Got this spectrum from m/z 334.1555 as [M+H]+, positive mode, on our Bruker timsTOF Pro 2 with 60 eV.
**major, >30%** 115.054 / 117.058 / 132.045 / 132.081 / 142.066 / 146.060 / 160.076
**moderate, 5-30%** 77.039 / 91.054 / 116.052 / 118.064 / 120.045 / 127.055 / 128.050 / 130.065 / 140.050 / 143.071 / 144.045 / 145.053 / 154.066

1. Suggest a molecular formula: C20H19N3O2
2. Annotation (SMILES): c1ccc(OCCN2CCC3(C2)C(=O)Nc2ccccc23)c(C#N)c1
